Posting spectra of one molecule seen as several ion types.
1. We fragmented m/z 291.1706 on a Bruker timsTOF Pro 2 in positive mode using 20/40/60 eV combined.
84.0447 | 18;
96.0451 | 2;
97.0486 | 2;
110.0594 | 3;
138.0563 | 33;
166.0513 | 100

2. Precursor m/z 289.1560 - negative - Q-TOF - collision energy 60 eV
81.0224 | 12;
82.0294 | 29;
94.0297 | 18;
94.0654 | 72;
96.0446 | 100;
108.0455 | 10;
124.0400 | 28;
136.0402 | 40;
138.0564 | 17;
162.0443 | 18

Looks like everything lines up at 290.1633 from 291.1706 as [M+H]+; 290.1633 from 289.1560 as [M-H]- neutral.
{"formula": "C16H22N2O3", "fragments": "from the [M+H]+ precursor, 166.0513 C8H8NO3+; 138.0563 C7H8NO2+; 84.0447 C4H6NO+", "smiles": "Cc1cc(O)cc(=O)n1CC(=O)NCC1(C2CC2)CCC1", "name": "N-[(1-cyclopropylcyclobutyl)methyl]-2-(4-hydroxy-6-methyl-2-oxo-1,2-dihydropyridin-1-yl)acetamide"}
